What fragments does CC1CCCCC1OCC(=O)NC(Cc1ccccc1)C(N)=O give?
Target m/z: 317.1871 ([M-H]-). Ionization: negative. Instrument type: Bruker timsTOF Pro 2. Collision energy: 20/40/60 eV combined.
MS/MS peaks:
74.025  15% (C2H4NO2-)
146.061  100% (C9H8NO-)
170.119  75% (C9H16NO2-)
317.188  55% (C18H25N2O3-)
Collision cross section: 179.7
